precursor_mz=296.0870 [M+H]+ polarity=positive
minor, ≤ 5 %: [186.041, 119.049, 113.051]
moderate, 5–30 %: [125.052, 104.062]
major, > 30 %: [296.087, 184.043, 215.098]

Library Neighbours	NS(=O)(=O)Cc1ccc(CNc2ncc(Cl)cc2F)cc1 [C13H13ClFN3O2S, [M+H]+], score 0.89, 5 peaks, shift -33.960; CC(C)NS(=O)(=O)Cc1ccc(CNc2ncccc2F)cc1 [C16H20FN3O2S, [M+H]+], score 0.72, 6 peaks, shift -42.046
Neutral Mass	295.0791
Formula	C13H14FN3O2S
Fragments	215.098 C13H12FN2+; 184.043 C8H10NO2S+; 125.052 C6H6FN2+
Name	(4-{[(3-fluoropyridin-2-yl)amino]methyl}phenyl)methanesulfonamide
Smiles	NS(=O)(=O)Cc1ccc(CNc2ncccc2F)cc1
Instrument	Bruker timsTOF Pro 2
Collision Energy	20 eV
Ccs	157.8
